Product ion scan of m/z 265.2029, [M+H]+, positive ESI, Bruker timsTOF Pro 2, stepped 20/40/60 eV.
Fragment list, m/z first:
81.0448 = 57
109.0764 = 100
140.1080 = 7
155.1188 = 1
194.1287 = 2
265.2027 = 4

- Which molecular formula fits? C14H24N4O
- Suggested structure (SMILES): CC(=O)N1CCN(Cc2ccnn2CC)C(C)(C)C1
